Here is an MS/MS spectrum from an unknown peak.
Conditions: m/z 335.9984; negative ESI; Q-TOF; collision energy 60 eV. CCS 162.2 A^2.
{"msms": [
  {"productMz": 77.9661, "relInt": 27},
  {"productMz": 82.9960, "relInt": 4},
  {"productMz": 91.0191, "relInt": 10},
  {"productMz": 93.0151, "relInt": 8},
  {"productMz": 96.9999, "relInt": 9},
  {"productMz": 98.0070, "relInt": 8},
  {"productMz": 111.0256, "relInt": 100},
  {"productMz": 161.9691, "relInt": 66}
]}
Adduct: [M-H]-
Precursor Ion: C12H9F3NO3S2-
Fragments: 161.9691 C4H4NO2S2-, 111.0256 C6H4FO-, 93.0151 C6H2F-, 91.0191 C6H3O-, 82.9960 C4H3S-, 77.9661 NO2S-
Formula: C12H10F3NO3S2
Rdbe: 7
Groups: sulfonamide, benzene ring, thiophene, aryl fluoride
Smiles: FC(F)Oc1cccc(F)c1CNS(=O)(=O)c1ccsc1
